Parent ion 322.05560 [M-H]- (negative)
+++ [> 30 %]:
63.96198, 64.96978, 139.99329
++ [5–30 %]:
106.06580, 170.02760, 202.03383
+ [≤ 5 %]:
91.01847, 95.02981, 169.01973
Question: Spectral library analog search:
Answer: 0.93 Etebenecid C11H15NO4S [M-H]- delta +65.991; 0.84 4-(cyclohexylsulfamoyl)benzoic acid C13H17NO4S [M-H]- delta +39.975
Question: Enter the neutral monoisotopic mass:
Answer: 323.0628
Question: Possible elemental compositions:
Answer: C15H14FNO4S (+0.4 ppm), C13H16F3NOS2 (+1.0 ppm), C10H18ClN5OS2 (-3.9 ppm); 38 CHNOPSFCl formulas within 5 ppm
Question: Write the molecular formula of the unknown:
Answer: C15H14FNO4S
Question: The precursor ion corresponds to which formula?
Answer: C15H13FNO4S-
Question: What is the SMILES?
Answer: c1(CN(C)S(=O)(=O)c2ccc(C(=O)O)cc2)ccc(F)cc1
Question: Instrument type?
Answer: Orbitrap ID-X
Question: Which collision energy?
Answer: 60% (normalized)
